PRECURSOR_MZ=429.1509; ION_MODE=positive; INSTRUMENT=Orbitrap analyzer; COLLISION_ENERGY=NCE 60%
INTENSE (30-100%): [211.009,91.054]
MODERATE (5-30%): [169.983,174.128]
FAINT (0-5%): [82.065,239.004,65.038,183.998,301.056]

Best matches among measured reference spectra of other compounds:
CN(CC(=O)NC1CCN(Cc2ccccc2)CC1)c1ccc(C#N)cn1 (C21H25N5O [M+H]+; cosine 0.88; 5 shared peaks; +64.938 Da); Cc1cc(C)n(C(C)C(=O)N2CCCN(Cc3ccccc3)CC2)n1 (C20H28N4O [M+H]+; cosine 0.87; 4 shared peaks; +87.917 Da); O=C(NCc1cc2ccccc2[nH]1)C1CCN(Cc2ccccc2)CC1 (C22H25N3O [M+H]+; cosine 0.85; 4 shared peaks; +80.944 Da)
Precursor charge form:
[M+H]+
What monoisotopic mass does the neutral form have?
428.1438
Candidate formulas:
C22H25ClN4OS (-0.3 ppm), C19H20N6O6 (-1.9 ppm), C17H19F3N6O4 (+3.8 ppm), C20H24N6OS2 (-3.9 ppm), C15H29Cl2F3N2O4 (-4.7 ppm); 111 CHNOPSFCl formulas within 5 ppm
Top-ranked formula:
C22H25ClN4OS
Assign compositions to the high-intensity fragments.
211.009 C9H8ClN2S+, 169.983 C7H5ClNS+, 91.054 C7H7+
Q: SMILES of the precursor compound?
CN(CC(=O)NC1CCN(Cc2ccccc2)CC1)c1nc2c(Cl)cccc2s1
